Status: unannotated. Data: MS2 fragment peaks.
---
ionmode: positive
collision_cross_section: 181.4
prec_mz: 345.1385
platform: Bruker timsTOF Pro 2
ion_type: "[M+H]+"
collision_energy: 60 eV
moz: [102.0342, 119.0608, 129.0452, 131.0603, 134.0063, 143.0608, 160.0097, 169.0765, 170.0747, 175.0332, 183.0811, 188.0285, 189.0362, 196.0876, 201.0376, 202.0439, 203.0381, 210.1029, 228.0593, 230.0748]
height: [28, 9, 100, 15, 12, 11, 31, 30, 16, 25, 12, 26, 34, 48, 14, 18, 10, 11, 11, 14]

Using [M+H]+, the arithmetic 345.1385 - 1.0073 gives 344.1312 Da for M.
A 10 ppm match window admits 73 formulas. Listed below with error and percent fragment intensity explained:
C17H20N4O2S +1.5 ppm, 98%
C12H21ClN8S +4.0 ppm, 65%
C14H18F2N4O4 +4.7 ppm, 62%
With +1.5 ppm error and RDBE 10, C17H20N4O2S fits the fragments better than the alternatives.
Given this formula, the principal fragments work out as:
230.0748 C12H12N3S+, loss of C5H9NO2
202.0439 C10H8N3S+, loss of C7H13NO2
196.0876 C12H10N3+, loss of C5H11NO2S
188.0285 C9H6N3S+, loss of C8H15NO2
175.0332 C9H7N2S+, loss of C8H14N2O2
169.0765 C11H9N2+, loss of C6H12N2O2S
160.0097 C8H4N2S+, loss of C9H17N2O2
131.0603 C8H7N2+, loss of C9H14N2O2S
129.0452 C8H5N2+, loss of C9H16N2O2S
Everything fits O=C(CSc1nc2ccccc2nc1N1CCCC1)N1CCCO1, a C17H20N4O2S molecule.
